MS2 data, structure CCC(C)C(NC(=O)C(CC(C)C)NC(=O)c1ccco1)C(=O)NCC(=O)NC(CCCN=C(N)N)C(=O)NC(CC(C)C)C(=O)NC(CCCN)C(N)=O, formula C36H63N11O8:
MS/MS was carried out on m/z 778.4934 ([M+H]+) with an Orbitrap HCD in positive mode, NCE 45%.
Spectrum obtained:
[69.0697:4], [70.0649:42], [86.0962:100], [95.0127:12], [112.0868:13], [113.0708:3], [115.0864:49], [124.0392:13], [140.0814:3], [171.1132:6], [172.1083:13], [180.1021:72], [183.1496:3], [197.1035:11], [208.0971:48], [225.1718:10], [228.1712:5], [282.1939:3], [310.1879:8], [321.1812:4]
